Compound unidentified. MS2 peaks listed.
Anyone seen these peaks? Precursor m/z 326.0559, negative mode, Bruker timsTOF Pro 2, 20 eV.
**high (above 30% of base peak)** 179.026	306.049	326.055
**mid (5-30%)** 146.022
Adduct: [M-H]-
Neutral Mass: 327.0631
Neutral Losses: FH (hydrogen fluoride) to 306.049
Formula: C14H9F4N3O2
Rdbe: 10
Groups: amide; benzene ring; pyridine; trifluoromethyl; aryl fluoride
Smiles: NC(=O)c1ccc(NC(=O)c2cccnc2C(F)(F)F)c(F)c1
Name: N-(4-carbamoyl-2-fluorophenyl)-2-(trifluoromethyl)pyridine-3-carboxamide
